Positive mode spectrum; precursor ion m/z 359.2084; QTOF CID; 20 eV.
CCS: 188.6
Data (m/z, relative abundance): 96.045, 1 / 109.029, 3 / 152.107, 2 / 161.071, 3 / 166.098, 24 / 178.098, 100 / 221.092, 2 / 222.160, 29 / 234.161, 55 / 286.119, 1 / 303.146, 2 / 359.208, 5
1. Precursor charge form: [M+H]+
2. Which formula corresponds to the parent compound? C19H26N4O3
3. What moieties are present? amide, lactam, furan, pyrazole
4. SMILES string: c1c(C2C(CNC(=O)c3coc(C)c3)CC(=O)N2C(C)(C)C)cnn1C
